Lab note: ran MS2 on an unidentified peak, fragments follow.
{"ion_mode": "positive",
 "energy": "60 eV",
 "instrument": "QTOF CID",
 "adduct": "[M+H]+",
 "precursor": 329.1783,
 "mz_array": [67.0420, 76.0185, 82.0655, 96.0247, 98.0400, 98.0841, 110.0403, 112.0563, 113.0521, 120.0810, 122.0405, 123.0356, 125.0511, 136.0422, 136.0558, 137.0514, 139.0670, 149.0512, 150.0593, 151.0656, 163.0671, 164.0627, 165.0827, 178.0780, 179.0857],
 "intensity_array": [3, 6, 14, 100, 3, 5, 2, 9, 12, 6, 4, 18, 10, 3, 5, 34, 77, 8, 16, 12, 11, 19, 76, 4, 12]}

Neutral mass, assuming [M+H]+: 329.1783 - 1.0073 = 328.1710 Da.
Elemental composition C18H21FN4O (+3.3 ppm, RDBE 10), picked from 38 formulas within 10 ppm.
Interpreting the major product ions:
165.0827 C9H10FN2+, loss of C9H12N2O
164.0627 C8H7FN3+, loss of C10H15NO
150.0593 C8H7FN2+, loss of C10H15N2O
139.0670 C7H8FN2+, loss of C11H14N2O
137.0514 C7H6FN2+, loss of C11H16N2O
123.0356 C6H4FN2+, loss of C12H18N2O
96.0247 C5H3FN+, loss of C13H19N3O
Observed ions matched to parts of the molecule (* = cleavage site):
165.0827 *CCN(CC*)c1ccc(F)cn1
96.0247 *c1ccc(F)cn1
Identified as 2-[4-(5-fluoropyridin-2-yl)piperazin-1-yl]-N-methyl-N-phenylacetamide (C18H21FN4O); SMILES: CN(C(=O)CN1CCN(c2ccc(F)cn2)CC1)c1ccccc1
